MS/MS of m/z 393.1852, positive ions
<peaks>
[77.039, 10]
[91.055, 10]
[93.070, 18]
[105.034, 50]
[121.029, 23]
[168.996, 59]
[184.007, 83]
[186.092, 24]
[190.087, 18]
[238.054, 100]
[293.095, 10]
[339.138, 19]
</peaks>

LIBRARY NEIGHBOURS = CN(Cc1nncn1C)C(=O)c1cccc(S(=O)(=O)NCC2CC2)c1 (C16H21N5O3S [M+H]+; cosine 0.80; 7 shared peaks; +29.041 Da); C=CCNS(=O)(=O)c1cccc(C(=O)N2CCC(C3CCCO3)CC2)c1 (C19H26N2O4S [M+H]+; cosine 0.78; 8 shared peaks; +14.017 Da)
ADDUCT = [M+H]+
FORMULA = C20H28N2O4S
FRAGMENTS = 238.054 C11H12NO3S+, 184.007 C7H6NO3S+, 168.996 C7H5O3S+
SMILES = C(NS(=O)(=O)c1cccc(C(=O)N2CCC3(CC(OCC)C3)C2)c1)C1CC1
NAME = N-(cyclopropylmethyl)-3-{2-ethoxy-6-azaspiro[3.4]octane-6-carbonyl}benzene-1-sulfonamide
INSTRUMENT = Bruker timsTOF Pro 2
COLLISION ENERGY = 40 eV
CCS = 206.8
